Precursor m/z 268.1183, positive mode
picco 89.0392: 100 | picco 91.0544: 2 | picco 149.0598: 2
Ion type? [M+H]+
State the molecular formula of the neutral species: C13H17NO5
Write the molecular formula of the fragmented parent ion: C13H18NO5+
Assign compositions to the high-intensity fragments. 89.0392 C7H5+
Diagnostic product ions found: 91.0544 = benzyl/tropylium
Enter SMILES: CC(O)(CNC(=O)c1ccc(COC)cc1)C(=O)O
Instrument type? Bruker timsTOF Pro 2
Energy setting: 60 eV
